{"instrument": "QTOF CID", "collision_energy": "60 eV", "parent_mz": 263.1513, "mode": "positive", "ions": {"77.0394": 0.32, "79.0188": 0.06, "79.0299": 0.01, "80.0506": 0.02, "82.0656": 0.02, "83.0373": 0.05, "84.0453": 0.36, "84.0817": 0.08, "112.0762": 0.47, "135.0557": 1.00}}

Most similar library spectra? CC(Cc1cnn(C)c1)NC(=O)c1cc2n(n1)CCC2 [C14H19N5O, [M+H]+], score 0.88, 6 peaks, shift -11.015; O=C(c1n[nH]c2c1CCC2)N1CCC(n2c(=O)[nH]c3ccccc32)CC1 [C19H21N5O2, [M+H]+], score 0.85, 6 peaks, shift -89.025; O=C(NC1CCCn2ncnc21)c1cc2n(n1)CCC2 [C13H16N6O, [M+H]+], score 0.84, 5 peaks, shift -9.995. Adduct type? [M+H]+. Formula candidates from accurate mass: C10H19FN4O3 (-0.4 ppm), C12H23ClN2O2 (-3.0 ppm), C13H18N4O2 (+4.0 ppm), C8H19ClN8 (+7.3 ppm); 10 CHNOPSFCl formulas within 10 ppm. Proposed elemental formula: C13H18N4O2. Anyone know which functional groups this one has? amide; lactam; pyrazole. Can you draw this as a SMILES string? CCN1CC(NC(=O)c2cc3n(n2)CCC3)CC1=O. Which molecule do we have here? N-(1-ethyl-5-oxopyrrolidin-3-yl)-4H,5H,6H-pyrrolo[1,2-b]pyrazole-2-carboxamide.
